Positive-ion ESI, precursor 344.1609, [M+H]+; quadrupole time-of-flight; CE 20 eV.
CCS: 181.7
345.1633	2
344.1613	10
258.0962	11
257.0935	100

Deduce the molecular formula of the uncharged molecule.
C18H21N3O4
What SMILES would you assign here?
Cn1cc(C(=O)N2CCOCC2)c(-c2ccc3c(c2)OCCCO3)n1
